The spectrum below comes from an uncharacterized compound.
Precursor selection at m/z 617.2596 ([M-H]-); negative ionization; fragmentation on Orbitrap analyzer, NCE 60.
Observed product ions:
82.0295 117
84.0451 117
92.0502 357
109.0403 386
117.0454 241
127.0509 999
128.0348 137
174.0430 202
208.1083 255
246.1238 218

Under [M-H]-, neutral M equals 617.2596 + 1.0073 = 618.2669 Da.
Entry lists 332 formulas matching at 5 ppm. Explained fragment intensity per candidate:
C27H43ClN4O10 +0.2 ppm, 100%
C26H43N4O11P +0.5 ppm, 100%
C31H37F3N4O6 +0.6 ppm, 100%
C33H38N4O8 -3.4 ppm, 100%
Parsimony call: C33H38N4O8 (-3.4 ppm, RDBE 17) beats C27H43ClN4O10, which covers the fragments equally but needs more heteroatom kinds.
Annotated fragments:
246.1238 C13H16N3O2-, loss of C20H21NO6
174.0430 C9H6N2O2-, loss of C24H31N2O6
128.0348 C5H6NO3-, loss of C28H31N3O5
127.0509 C5H7N2O2-, loss of C28H30N2O6
117.0454 C7H5N2-, loss of C26H32N2O8
109.0403 C5H5N2O-, loss of C28H32N2O7
92.0502 C6H6N-, loss of C27H31N3O8
Substructure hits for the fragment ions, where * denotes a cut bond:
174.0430 *C(=O)NC(*)C(=O)Nc1ccccc1
92.0502 *Nc1ccccc1
Conclusion: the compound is O=C(CCC(NC(=O)OCc1ccccc1)C(=O)O)NCCCCC(NC(=O)OCc1ccccc1)C(=O)Nc1ccccc1, formula C33H38N4O8.
